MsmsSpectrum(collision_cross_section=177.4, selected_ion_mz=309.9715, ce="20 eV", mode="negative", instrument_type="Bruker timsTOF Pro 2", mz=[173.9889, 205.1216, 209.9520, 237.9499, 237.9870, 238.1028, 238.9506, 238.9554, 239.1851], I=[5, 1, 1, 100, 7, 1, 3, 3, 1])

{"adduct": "[M-H]-", "candidate_formulas": "C10H11Cl2NO4S (+0.6 ppm), C8H3FN7O2PS (-0.9 ppm), C10H4ClFN5O2P (+4.1 ppm), C11H3F2N3O4S (-7.9 ppm); 64 CHNOPSFCl formulas within 10 ppm", "formula": "C10H11Cl2NO4S", "groups": "carboxylic acid, sulfonamide, benzene ring, aryl chloride", "smiles": "CN(CCC(=O)O)S(=O)(=O)c1cc(Cl)ccc1Cl"}
